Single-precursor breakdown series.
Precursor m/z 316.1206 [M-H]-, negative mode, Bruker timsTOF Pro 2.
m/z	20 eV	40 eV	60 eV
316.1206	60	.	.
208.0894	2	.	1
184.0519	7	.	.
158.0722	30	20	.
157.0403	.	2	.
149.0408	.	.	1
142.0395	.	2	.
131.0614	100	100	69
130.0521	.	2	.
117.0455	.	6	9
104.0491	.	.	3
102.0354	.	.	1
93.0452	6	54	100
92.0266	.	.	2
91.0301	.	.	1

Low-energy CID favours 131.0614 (C8H7N2-), whereas high-energy CID favours 93.0452 (C5H5N2-).
Molecular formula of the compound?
C18H15N5O
Structure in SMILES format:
Cc1c(C#N)cccc1NC(=O)c1cnn(-c2ccccn2)c1C
